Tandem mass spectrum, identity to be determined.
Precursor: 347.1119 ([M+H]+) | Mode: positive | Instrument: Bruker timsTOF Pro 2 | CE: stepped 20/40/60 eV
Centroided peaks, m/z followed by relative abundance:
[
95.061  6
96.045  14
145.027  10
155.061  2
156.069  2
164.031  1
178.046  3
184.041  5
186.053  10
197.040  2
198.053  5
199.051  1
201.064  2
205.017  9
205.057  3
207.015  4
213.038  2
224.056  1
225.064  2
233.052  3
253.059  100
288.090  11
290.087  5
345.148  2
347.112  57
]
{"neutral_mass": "346.1041", "precursor_ion": "C17H14F3N4O+", "fragments": "253.059 C12H8F3N2O+, 207.015 C10H2F3N2+, 205.057 C11H7F2N2+, 184.041 C11H5FN2+, 145.027 C7H4F3+, 95.061 C5H7N2+", "formula": "C17H13F3N4O", "rdbe": "12", "groups": "amide, benzene ring, pyridine, pyrazole, trifluoromethyl", "smiles": "Cc1c(C(=O)Nc2ccncc2)cnn1-c1cccc(C(F)(F)F)c1"}
